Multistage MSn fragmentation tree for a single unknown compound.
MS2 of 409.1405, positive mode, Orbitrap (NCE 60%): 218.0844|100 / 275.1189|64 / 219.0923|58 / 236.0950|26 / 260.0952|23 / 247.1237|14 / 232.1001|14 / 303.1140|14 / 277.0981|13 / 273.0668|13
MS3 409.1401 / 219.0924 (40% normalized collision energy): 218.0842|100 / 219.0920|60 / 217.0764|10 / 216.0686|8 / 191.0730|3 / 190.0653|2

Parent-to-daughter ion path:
C22H21N2O6+, minus C7H10O6 gives C15H11N2+
Question: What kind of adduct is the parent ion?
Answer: [M+H]+
Question: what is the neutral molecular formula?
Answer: C22H20N2O6
Question: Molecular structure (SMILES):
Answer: CCC1(O)C(=O)OCc2c1cc1n(c2=O)C(OCCO)c2cc3ccccc3nc2-1
